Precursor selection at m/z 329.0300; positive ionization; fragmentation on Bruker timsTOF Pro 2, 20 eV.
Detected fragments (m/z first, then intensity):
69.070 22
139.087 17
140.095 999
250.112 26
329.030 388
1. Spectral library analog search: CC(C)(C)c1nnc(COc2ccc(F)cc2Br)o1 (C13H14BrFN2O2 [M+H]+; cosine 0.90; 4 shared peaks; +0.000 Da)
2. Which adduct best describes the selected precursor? [M+H]+
3. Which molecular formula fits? C13H14BrFN2O2
4. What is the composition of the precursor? C13H15BrFN2O2+
5. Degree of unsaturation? 7
6. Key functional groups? benzene ring, aryl fluoride, aryl bromide
7. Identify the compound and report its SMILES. c1(F)cc(Br)ccc1OCc1nnc(C(C)(C)C)o1
